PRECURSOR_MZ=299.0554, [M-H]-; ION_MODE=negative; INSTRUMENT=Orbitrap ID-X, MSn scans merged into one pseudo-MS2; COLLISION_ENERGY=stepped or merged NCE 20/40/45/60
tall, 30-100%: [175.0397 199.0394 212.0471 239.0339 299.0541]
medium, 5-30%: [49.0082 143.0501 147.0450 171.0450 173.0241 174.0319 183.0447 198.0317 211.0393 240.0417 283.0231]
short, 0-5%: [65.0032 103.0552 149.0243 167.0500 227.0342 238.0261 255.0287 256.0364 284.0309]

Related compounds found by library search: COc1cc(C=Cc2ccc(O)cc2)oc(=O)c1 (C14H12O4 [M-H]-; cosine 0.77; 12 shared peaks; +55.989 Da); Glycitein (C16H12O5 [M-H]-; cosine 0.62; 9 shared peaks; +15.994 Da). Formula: C16H12O6. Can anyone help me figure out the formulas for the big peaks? 284.0309 C15H8O6-; 283.0231 C15H7O6-; 240.0417 C14H8O4-; 239.0339 C14H7O4-; 175.0397 C10H7O3-; 174.0319 C10H6O3-; 173.0241 C10H5O3-; 147.0450 C9H7O2-. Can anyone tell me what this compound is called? Barpisoflavone A. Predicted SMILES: COc1cc(O)cc2occ(-c3ccc(O)cc3O)c(=O)c12. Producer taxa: Phaseolus coccineus, Lupinus luteus.
